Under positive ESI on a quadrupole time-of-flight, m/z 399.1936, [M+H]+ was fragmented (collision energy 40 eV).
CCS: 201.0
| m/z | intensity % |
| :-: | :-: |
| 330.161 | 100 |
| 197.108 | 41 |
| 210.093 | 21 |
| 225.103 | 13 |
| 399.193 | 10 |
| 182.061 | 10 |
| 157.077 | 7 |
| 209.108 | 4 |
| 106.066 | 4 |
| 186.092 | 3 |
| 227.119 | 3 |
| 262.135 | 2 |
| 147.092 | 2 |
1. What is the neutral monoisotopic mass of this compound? 398.1855
2. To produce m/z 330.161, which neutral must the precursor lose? C2H3N3
3. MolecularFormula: C23H22N6O
4. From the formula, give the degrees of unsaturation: 16
5. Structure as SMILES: O=C(Nc1ccccc1Cn1cncn1)C1CCn2c(cnc2-c2ccccc2)C1
